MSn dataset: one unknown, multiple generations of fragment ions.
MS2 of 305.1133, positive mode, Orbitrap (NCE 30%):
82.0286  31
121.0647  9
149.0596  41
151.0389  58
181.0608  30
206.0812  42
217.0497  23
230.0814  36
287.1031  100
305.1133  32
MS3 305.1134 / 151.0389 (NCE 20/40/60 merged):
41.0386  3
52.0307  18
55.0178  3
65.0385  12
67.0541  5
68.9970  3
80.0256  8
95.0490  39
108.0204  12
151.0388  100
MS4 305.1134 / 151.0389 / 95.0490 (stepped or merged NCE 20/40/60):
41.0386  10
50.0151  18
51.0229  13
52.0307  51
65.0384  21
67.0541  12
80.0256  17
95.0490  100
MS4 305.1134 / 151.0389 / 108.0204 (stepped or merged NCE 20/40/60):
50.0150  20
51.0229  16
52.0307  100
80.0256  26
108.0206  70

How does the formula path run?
C15H17N2O5+, minus C7H10N2O2 gives C8H7O3+, minus C2O2 gives C6H7O+
C15H17N2O5+, minus C7H10N2O2 gives C8H7O3+, minus C2H3O gives C6H4O2+
- Note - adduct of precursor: [M+H]+
- What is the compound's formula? C15H16N2O5
- Which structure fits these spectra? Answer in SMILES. COc1ccc(C(C)=O)c(Oc2cc(=O)n(C)c(=O)n2C)c1
